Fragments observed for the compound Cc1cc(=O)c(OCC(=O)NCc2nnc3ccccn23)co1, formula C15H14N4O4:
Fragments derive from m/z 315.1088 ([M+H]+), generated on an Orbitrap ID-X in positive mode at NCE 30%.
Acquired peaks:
132.056 842
139.039 823
167.035 999
